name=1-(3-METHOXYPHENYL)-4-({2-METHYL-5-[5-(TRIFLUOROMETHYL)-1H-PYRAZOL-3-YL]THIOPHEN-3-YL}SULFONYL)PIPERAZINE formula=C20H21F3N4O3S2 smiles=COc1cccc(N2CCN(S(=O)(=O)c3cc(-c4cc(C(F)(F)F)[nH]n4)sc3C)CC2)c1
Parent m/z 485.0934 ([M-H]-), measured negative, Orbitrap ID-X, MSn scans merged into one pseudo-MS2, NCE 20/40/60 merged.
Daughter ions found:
m/z,интенсивность,отнесение
65.014,16,C3HN2-
99.024,14,C8H3-
111.005,9,
149.021,15,
159.018,31,
161.018,30,C8H5N2S-
177.103,32,C10H13N2O-
197.033,38,
229.005,10,C9H4F3N2S-
230.013,54,
244.029,11,
245.000,100,
